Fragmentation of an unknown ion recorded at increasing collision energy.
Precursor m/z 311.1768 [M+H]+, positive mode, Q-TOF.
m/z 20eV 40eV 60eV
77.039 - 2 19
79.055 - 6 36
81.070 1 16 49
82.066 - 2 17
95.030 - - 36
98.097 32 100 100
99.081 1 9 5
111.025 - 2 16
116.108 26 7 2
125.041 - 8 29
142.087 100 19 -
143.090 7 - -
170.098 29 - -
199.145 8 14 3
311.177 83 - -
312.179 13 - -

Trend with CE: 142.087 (C7H12NO2+) dominant early, 98.097 (C6H12N+) dominant late.
Q: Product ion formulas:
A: 199.145 C10H19N2O2+; 170.098 C9H13FNO+; 142.087 C7H12NO2+; 125.041 C7H6FO+; 116.108 C6H14NO+; 111.025 C6H4FO+; 98.097 C6H12N+; 95.030 C6H4F+
Q: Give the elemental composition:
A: C16H23FN2O3
Q: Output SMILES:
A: CC(COc1ccc(F)cc1)NC(=O)N1CCC(C)C(O)C1
